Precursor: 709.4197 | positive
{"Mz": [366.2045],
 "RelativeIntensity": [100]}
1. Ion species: [2M+Na]+
2. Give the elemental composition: C21H29NO3
3. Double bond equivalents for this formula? 8
4. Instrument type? Bruker timsTOF Pro 2
5. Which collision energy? 20 eV
6. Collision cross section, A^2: 272.9
